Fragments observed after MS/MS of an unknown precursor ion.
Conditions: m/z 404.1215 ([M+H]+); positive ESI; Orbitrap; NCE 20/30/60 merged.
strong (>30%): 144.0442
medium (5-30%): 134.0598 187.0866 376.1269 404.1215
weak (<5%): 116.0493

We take [M+H]+, so the intact neutral weighs 404.1215 - 1.0073 = 403.1142 Da.
For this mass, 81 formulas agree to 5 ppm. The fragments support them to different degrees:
C18H13N9O3 +0.2 ppm, 100%
C20H16F3N3O3 -0.4 ppm, 100%
C15H22N3O8P -0.6 ppm, 100%
Although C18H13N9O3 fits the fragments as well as C20H16F3N3O3 does, the formula is C20H16F3N3O3 (-0.4 ppm, RDBE 13).
Explained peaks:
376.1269 C19H17F3N3O2+, loss of carbon monoxide (CO)
187.0866 C11H11N2O+, loss of C9H6F3NO2
144.0442 C9H6NO+, loss of C11H11F3N2O2
134.0598 C8H8NO+, loss of C12H9F3N2O2
116.0493 C8H6N+, loss of C12H11F3N2O3
Fragments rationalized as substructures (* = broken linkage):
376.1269 *NCCN(C(=O)c1ccc2cc[nH]c2c1)C(*)c1ccc(OC(F)(F)F)cc1
187.0866 *CCN(*)C(=O)c1ccc2cc[nH]c2c1
144.0442 *C(=O)c1ccc2cc[nH]c2c1
116.0493 *c1ccc2cc[nH]c2c1
Result: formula C20H16F3N3O3, SMILES O=C1NCCN(C(=O)c2ccc3cc[nH]c3c2)C1c1ccc(OC(F)(F)F)cc1
